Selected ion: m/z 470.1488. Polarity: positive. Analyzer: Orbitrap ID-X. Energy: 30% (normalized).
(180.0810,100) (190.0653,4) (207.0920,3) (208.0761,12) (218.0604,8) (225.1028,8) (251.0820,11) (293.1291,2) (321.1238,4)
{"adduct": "[M+H]+", "formula": "C22H20F5N3O3", "smiles": "CC(C)(C(=O)NCC(F)(F)C(F)(F)F)C(=O)NC1C(=O)Nc2ccccc2-c2ccccc21"}
